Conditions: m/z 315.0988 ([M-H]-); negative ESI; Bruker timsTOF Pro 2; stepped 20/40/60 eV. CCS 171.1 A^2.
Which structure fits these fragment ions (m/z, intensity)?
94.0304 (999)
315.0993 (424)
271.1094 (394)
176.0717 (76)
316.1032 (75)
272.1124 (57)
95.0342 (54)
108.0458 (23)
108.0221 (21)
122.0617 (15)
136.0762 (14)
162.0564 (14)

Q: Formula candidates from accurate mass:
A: C12H12F4N6 (+0.4 ppm), C8H18ClFN6O4 (-0.4 ppm), C16H16N2O5 (+0.5 ppm), C11H16F4N2O4 (+4.6 ppm), C15H17N4O2P (-9.0 ppm); 59 CHNOPSFCl formulas within 10 ppm
Q: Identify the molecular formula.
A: C16H16N2O5
Q: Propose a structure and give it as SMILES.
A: O=C(O)C1CCCN1C(=O)c1ccc(Cn2ccccc2=O)o1
Q: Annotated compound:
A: 1-{5-[(2-oxo-1,2-dihydropyridin-1-yl)methyl]furan-2-carbonyl}pyrrolidine-2-carboxylic acid
